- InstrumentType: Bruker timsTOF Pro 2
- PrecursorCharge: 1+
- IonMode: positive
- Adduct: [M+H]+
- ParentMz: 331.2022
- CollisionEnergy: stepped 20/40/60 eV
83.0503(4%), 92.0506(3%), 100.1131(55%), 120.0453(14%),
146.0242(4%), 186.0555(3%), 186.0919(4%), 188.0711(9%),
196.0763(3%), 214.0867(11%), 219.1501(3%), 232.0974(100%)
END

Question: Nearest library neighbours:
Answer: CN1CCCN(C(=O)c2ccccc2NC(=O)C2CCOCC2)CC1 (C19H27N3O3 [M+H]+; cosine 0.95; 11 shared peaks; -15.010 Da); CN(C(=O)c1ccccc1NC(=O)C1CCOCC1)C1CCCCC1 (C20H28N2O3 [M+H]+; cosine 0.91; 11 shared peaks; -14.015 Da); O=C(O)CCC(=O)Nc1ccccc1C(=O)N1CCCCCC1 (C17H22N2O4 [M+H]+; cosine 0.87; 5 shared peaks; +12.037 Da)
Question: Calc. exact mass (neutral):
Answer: 330.1943
Question: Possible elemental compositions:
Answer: C19H26N2O3 (+1.8 ppm), C16H30ClF3O (+3.6 ppm), C17H23FN6 (-5.8 ppm); 26 CHNOPSFCl formulas within 10 ppm
Question: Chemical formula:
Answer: C19H26N2O3
Question: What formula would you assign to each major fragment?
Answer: 232.0974 C13H14NO3+; 120.0453 C7H6NO+; 100.1131 C6H14N+
Question: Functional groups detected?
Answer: amide; benzene ring; piperidine
Question: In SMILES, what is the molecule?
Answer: C1CC(C(=O)Nc2ccccc2C(=O)N2CCC(C)CC2)CCO1
Question: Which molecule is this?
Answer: N-[2-(4-methylpiperidine-1-carbonyl)phenyl]oxane-4-carboxamide
